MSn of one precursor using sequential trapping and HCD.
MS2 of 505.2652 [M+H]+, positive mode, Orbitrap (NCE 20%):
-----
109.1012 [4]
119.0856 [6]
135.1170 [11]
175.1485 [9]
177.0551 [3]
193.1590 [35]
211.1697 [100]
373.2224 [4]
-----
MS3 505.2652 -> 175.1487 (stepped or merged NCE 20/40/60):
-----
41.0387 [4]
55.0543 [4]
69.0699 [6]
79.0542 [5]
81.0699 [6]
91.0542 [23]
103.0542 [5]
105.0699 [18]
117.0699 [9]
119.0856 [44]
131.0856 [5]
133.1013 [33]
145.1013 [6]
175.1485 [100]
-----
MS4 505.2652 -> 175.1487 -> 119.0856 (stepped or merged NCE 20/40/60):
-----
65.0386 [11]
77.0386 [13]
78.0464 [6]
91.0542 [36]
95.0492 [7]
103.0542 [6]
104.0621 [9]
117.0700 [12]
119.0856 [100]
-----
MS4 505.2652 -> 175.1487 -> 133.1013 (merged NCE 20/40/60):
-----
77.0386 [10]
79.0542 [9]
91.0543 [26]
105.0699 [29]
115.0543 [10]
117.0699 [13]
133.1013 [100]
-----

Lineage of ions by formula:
C24H41O11+ -(C11H22O11)-> C13H19+ -(C4H8)-> C9H11+
C24H41O11+ -(C11H22O11)-> C13H19+ -(C3H6)-> C10H13+
{"formula": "C24H40O11", "np_class": "Terpenoids; Apocarotenoids; Apocarotenoids(ε-)", "smiles": "CC1=CC(=O)CC(C)(C)C1CCC(C)OC1OC(COC2OCC(O)C(O)C2O)C(O)C(O)C1O", "name": "2-Cyclohexen-1-one, 3,5,5-trimethyl-4-(3-((6-O-beta-D-xylopyranosyl-beta-D-glucopyranosyl)oxy)butyl)-"}
